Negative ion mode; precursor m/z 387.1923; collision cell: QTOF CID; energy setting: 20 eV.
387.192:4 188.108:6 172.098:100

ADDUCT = [M-H]-
NEUTRAL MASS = 388.1998
FORMULA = C21H28N2O5
PRECURSOR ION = C21H27N2O5-
FRAGMENTS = 188.108 C12H14NO-; 172.098 C8H14NO3-
SMILES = Cc1ccc(N2CCC(C(=O)N(CCC(=O)O)C3CCOCC3)C2=O)cc1C
